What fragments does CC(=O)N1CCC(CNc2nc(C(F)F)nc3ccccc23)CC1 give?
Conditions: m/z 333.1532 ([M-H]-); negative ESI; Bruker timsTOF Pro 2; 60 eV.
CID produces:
strong (>30%): 117.0453 142.0408 [C8H4N3-] 194.0537
medium (5-30%): 140.0358 [C9H4N2-] 159.0346 [C9H4FN2-] 186.0495 291.1425 [C15H17F2N4-]
weak (<5%): 117.0491 141.0478 160.0428 [C9H5FN2-] 166.0457 192.0370 [C9H4F2N3-]
Ion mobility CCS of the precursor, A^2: 182.4
